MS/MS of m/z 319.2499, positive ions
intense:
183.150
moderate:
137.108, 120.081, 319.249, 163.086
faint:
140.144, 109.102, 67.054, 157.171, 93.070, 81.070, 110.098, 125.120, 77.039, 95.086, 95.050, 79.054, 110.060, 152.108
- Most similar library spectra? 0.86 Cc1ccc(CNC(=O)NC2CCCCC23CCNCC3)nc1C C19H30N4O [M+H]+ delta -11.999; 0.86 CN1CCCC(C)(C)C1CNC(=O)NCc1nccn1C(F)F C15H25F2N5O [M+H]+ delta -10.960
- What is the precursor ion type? [M+H]+
- What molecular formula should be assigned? C18H30N4O
- RDBE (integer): 6
- Structure, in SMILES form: Cc1ccc(CNC(=O)NCC2N(C)CCCC2(C)C)nc1C
- Instrument: Bruker timsTOF Pro 2
- Which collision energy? stepped 20/40/60 eV
- CCS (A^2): 179.5
